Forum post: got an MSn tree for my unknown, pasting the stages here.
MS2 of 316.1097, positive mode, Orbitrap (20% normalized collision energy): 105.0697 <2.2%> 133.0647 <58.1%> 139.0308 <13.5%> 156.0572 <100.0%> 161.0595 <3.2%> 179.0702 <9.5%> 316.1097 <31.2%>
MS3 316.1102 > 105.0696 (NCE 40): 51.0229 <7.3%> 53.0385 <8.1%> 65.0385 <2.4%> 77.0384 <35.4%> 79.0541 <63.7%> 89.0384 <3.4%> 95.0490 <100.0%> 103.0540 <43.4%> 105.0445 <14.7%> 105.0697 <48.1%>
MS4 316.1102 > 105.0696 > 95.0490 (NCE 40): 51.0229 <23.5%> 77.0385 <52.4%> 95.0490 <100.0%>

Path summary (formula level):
C18H19ClNO2+ -(C10H10ClNO2)-> C8H9+
Which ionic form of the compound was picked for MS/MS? [M+H]+. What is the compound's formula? C18H18ClNO2. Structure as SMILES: O=C(NCCc1cccc(Cl)c1)C1COc2ccccc2C1.
